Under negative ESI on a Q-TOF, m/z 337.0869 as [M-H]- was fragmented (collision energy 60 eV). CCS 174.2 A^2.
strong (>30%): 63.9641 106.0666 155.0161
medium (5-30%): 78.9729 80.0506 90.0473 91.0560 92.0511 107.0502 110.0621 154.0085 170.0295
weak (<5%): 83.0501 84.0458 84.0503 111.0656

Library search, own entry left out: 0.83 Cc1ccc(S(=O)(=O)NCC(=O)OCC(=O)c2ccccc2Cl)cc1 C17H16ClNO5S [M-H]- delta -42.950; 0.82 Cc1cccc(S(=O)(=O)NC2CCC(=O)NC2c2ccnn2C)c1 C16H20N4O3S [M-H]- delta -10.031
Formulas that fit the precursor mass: C15H24ClFOS2 (+0.2 ppm), C14H16FN4O3P (-0.7 ppm), C15H18N2O5S (+1.6 ppm), C15H19ClN4OS (-7.8 ppm); 96 CHNOPSFCl formulas within 10 ppm
What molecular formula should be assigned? C15H18N2O5S
Give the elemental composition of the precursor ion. C15H17N2O5S-
Annotated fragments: 155.0161 C7H7O2S-; 106.0666 C7H8N-; 63.9641 O2S-
Common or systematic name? 2-methyl-4-{[3-(2-oxopyrrolidin-1-yl)azetidin-1-yl]sulfonyl}benzoic acid
Report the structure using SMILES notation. Cc1cc(S(=O)(=O)N2CC(N3CCCC3=O)C2)ccc1C(=O)O
